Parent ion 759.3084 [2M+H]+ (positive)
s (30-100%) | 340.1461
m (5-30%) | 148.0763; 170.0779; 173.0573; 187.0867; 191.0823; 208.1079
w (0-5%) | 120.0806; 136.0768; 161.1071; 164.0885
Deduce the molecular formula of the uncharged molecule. C19H20F3N3O2. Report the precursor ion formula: C38H41F6N6O4+. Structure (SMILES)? CNC(=O)c1ccc(CNC(=O)NC(C)c2ccc(C(F)(F)F)cc2)cc1. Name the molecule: N-methyl-4-[({[(1R)-1-[4-(trifluoromethyl)phenyl]ethyl]carbamoyl}amino)methyl]benzamide. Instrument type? Bruker timsTOF Pro 2. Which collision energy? 60 eV. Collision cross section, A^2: 247.9.
